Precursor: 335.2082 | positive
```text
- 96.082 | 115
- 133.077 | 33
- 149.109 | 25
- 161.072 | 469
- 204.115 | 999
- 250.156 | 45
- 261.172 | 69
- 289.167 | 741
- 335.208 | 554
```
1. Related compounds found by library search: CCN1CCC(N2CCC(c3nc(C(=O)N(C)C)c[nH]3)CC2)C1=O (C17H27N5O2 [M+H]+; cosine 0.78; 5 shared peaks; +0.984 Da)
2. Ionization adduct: [M+H]+
3. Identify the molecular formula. C17H26N4O3
4. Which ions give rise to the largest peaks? 289.167 C15H21N4O2+, 204.115 C11H14N3O+, 161.072 C9H9N2O+
5. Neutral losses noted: C2H6O (ethanol) to 289.167
6. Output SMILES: CCOC(=O)c1[nH]c(C2CCN(CC(=O)NC3CC3)CC2)nc1C
7. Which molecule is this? ethyl 2-{1-[(cyclopropylcarbamoyl)methyl]piperidin-4-yl}-4-methyl-1H-imidazole-5-carboxylate
8. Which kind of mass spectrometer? Bruker timsTOF Pro 2
9. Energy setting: 20/40/60 eV combined
10. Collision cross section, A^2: 184.5
